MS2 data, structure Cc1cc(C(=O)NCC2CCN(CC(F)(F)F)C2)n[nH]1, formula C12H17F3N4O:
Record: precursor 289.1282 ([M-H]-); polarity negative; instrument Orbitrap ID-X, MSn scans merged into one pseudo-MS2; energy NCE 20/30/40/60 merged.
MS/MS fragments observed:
Mass,Height
289.1277,100
269.1217,64
81.0456,54
40.0190,16
249.1156,6
229.1094,4
124.0517,4
41.9983,3
